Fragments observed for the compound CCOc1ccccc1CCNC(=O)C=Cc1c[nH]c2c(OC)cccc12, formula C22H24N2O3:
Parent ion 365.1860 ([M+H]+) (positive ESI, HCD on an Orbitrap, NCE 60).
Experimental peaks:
121.0648: 5
145.0649: 12
157.0523: 5
172.0758: 8
185.0472: 100
200.0708: 48
